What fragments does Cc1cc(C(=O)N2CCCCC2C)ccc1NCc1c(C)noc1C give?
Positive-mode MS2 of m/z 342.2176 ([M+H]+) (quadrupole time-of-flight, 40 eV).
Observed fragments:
mass: [68.0495, 83.0855, 98.0963, 106.0653, 110.0602, 126.0918, 134.0605, 243.1133]
RelativeIntensity: [9, 2, 4, 6, 46, 6, 100, 40]
Collision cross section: 193.5
